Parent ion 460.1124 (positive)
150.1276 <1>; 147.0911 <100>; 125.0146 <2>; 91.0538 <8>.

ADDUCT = [M+NH4]+
NEUTRAL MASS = 442.0788
FORMULA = C19H23ClN2O4S2
FRAGMENTS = 147.0911 C9H11N2+, 91.0538 C7H7+
GROUPS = aniline nitrogen; sulfonamide; benzene ring; aryl chloride
SMILES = CCCS(=O)(=O)N1CCCc2cc(NS(=O)(=O)Cc3ccccc3Cl)ccc21
INSTRUMENT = Orbitrap ID-X
COLLISION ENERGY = 60% (normalized)
